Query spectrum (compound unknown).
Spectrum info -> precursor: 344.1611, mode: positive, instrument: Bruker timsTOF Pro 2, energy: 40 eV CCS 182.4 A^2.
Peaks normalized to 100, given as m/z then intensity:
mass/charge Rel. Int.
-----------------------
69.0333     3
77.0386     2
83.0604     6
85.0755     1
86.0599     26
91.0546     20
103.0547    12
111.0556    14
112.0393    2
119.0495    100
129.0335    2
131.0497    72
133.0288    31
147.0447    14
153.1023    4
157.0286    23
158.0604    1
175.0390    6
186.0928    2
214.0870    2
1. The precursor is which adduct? [M+H]+
2. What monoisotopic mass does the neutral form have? 343.1532
3. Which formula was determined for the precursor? C18H22N3O4+
4. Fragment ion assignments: 157.0286 C10H5O2+, 147.0447 C9H7O2+, 133.0288 C8H5O2+, 131.0497 C9H7O+, 119.0495 C8H7O+, 111.0556 C5H7N2O+, 91.0546 C7H7+, 86.0599 C4H8NO+
5. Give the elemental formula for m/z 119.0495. C8H7O+
6. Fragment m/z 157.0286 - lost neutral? C8H17N3O2
7. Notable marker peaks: 91.0546 = benzyl/tropylium
8. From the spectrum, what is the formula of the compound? C18H21N3O4
9. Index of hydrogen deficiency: 10
10. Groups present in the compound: lactone; amide; benzene ring
11. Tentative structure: CC(C)c1noc(CCCNC(=O)C2Cc3ccccc3C(=O)O2)n1
